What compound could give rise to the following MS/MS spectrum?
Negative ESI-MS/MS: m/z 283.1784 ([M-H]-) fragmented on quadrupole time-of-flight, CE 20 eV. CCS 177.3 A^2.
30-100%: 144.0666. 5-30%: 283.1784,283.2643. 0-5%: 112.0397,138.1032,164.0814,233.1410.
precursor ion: C13H23N4O3-
fragments: 144.0666 C6H10NO3-
formula: C13H24N4O3
smiles: COCCC(CO)NC(=O)Nc1cnn(C(C)(C)C)c1
